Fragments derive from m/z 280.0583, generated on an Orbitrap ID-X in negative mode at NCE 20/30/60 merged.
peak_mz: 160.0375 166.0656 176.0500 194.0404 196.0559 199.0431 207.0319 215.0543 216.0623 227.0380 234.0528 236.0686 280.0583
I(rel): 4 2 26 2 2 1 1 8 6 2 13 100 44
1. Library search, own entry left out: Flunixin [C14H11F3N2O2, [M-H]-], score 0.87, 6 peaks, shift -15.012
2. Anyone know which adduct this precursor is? [M-H]-
3. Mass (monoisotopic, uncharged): 281.0664
4. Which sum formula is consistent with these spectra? C14H10F3NO2
5. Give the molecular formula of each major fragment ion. 236.0686 C13H9F3N-; 234.0528 C13H7F3N-; 176.0500 C13H6N-
6. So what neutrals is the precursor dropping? CO2 (carbon dioxide) to 236.0686; CH2O2 (formic acid (or H2O + CO)) to 234.0528
7. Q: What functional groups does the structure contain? carboxylic acid; aniline nitrogen; benzene ring; trifluoromethyl
8. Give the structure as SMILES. O=C(O)c1ccccc1Nc1cccc(C(F)(F)F)c1
9. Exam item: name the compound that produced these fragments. flufenamic acid
